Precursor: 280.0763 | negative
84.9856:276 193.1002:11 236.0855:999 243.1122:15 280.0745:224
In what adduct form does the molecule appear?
[M-H]-
Neutral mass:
281.0834
MolecularFormula:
C12H15N3O3S
Main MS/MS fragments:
236.0855 C11H14N3OS-; 84.9856 C2HN2S-
What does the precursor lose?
CO2 (carbon dioxide) to 236.0855
Tentative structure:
O=C(O)CC1CC2(CCC2)CN1C(=O)c1cnsn1
Instrument:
Bruker timsTOF Pro 2
Which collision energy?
stepped 20/40/60 eV
CCS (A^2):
185.3
